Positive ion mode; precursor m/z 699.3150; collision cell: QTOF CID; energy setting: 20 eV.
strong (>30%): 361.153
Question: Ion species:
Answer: [2M+Na]+
Question: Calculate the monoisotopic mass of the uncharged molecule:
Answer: 338.1630
Question: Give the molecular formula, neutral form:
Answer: C20H22N2O3
Question: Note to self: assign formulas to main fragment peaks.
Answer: 361.153 C20H22N2NaO3+
